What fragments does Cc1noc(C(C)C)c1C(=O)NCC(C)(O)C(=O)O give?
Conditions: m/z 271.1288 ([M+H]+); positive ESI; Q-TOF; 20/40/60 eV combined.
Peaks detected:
# MODERATE
271.1295 [C12H19N2O5+] 82.0292 [C4H4NO+] 225.1232 [C11H17N2O3+]
# MAJOR
152.0712 [C8H10NO2+]
